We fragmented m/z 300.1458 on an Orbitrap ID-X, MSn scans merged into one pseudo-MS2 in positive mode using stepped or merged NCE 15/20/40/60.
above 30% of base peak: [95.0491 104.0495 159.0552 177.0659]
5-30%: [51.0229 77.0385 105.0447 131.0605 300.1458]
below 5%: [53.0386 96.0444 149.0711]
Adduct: [M+H]+
Formula: C15H17N5O2
Groups: amide, benzene ring, pyrazole
Smiles: CCc1noc(CN(C)C(=O)c2cc(C)cc3cn[nH]c23)n1
